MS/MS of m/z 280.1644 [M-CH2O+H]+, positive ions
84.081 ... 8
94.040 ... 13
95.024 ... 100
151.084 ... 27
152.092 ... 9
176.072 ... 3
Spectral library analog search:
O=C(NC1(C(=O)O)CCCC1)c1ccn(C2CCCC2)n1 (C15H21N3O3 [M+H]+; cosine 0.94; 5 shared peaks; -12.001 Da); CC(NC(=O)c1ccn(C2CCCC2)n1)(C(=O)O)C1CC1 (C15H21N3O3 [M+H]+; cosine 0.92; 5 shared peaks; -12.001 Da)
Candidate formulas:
C15H23N3O4 (-3.8 ppm), C11H27N5OS2 (+6.4 ppm), C16H21F2N3O (+7.8 ppm); 20 CHNOPSFCl formulas within 10 ppm
Best-fit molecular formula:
C15H23N3O4
Candidate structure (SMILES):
COCC1(C(=O)O)CCCN1C(=O)c1cnn(CC(C)C)c1
Instrument:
Bruker timsTOF Pro 2
Collision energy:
40 eV
Collision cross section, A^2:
165.5
